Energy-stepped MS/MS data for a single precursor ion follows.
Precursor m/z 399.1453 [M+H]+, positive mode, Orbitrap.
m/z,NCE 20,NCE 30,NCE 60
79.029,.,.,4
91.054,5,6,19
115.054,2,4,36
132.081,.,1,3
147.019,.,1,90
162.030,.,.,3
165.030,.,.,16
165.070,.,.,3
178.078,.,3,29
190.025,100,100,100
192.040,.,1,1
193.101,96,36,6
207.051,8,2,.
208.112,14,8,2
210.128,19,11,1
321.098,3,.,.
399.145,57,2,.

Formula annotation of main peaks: 210.128 C15H16N+; 208.112 C15H14N+; 193.101 C15H13+; 190.025 C8H4N3O3+; 178.078 C14H10+; 147.019 C7H3N2O2+; 115.054 C9H7+; 91.054 C7H7+. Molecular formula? C23H18N4O3. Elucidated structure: O=C(c1cnc2[nH]c(=O)[nH]c(=O)c2c1)N1Cc2ccccc2C(c2ccccc2)C1.
